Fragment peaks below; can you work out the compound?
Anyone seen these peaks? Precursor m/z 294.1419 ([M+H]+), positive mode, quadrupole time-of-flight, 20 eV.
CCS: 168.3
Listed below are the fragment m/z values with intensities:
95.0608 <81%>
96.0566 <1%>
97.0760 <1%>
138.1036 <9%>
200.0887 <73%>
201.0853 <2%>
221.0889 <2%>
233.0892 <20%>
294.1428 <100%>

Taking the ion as [M+H]+, the neutral mass is 294.1419 - 1.0073 = 293.1346 Da.
Formula: C15H17F2N3O, +2.2 ppm, RDBE 8 (one of 20 candidates at 10 ppm).
Subformula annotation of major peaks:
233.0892 C13H11F2N2+, loss of C2H7NO
200.0887 C10H12F2NO+, loss of C5H6N2
95.0608 C5H7N2+, loss of C10H11F2NO
Proposed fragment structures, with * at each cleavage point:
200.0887 *N1CCOC(c2ccc(F)c(F)c2)C1
95.0608 *Cc1n[nH]cc1C
All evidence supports C15H17F2N3O with the connectivity Cc1c[nH]nc1CN1CCOC(c2ccc(F)c(F)c2)C1.
